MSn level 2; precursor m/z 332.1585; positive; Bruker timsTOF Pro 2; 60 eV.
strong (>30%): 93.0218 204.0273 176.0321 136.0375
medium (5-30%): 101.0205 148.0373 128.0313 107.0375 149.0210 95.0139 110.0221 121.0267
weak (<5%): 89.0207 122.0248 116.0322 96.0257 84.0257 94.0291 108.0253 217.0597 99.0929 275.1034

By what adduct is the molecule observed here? [M+H]+
Neutral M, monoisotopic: 331.1508
Give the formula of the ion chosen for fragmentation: C15H21F3N3O2+
Can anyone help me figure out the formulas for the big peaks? 204.0273 C8H5F3NO2+, 176.0321 C7H5F3NO+, 101.0205 C2H4F3O+
Assignment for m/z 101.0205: C2H4F3O+
Anyone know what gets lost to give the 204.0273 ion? C7H16N2
Formula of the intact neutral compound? C15H20F3N3O2
What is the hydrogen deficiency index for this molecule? 6
Substructure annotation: amide, tertiary amine, pyridine, piperazine, trifluoromethyl
Predicted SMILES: CC1CN(C(=O)c2ccc(OCC(F)(F)F)nc2)CC(C)N1C
